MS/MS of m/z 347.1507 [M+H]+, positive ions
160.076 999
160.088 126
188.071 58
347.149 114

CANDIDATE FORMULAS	C12H20ClFN8O (+0.5 ppm), C13H18N10S (-0.7 ppm), C20H18N4O2 (+1.3 ppm), C9H21ClF2N8O2 (-2.8 ppm); 71 CHNOPSFCl formulas within 10 ppm
FORMULA	C20H18N4O2
PRECURSOR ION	C20H19N4O2+
SMILES	COc1cccc2[nH]cc(CC(=O)Nc3cccc(-c4cn[nH]c4)c3)c12
INSTRUMENT	Bruker timsTOF Pro 2
COLLISION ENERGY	20 eV
CCS	189.1
